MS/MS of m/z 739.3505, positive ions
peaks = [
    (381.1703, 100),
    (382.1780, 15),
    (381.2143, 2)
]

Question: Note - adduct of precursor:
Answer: [2M+Na]+
Question: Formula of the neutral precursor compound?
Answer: C19H23FN4O2
Question: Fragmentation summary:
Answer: 381.1703 C19H23FN4NaO2+
Question: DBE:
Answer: 10
Question: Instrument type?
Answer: Bruker timsTOF Pro 2
Question: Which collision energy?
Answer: 20/40/60 eV combined
Question: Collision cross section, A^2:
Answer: 271.7
